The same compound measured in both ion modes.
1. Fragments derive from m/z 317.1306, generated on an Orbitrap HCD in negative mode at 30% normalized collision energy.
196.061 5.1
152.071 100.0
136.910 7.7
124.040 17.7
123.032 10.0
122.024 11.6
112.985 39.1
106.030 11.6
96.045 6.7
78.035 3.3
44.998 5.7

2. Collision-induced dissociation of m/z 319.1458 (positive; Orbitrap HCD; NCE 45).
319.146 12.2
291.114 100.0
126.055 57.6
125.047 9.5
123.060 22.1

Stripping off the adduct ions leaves 318.1379 from 317.1306 as [M-H]-; 318.1385 from 319.1458 as [M+H]+.
What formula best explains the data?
C17H19FN2O3
Which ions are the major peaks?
from the [M-H]- precursor, 152.071 C8H10NO2-; 124.040 C6H6NO2-; 123.032 C6H5NO2-; 122.024 C6H4NO2-; 106.030 C6H4NO-
Write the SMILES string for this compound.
CCOc1cn(C)c(C(=O)NCCc2ccc(F)cc2)cc1=O
